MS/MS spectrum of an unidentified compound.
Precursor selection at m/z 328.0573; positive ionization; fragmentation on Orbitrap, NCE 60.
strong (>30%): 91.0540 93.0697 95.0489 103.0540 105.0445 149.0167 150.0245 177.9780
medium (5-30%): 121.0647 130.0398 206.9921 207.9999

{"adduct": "[M+H]+", "neutral_mass": "327.0500", "formula": "C16H13N3OS2", "rdbe": "12", "groups": "thioether; benzene ring; thiazole", "smiles": "c1ccc(OCCSc2nnc3sc4ccccc4n23)cc1"}
